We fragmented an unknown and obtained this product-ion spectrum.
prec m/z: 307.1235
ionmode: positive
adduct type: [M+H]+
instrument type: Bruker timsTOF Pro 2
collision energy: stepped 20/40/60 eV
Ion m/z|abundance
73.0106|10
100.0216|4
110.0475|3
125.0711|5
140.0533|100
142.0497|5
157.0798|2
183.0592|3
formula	C14H18N4O2S
rdbe	8
groups	methoxy; urea; pyridine; thiazole
smiles	COc1ncccc1NC(=O)NC(C)(C)c1ncc(C)s1
